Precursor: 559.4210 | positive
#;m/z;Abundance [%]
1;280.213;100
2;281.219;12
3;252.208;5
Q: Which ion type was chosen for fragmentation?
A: [2M+H]+
Q: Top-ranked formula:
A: C14H25N5O
Q: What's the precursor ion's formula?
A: C28H51N10O2+
Q: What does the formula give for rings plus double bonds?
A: 5
Q: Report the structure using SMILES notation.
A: NCCCn1cc(C(=O)NCCC2CCCCC2)nn1
Q: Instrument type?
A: Bruker timsTOF Pro 2
Q: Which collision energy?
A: 20 eV
Q: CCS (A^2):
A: 244.1
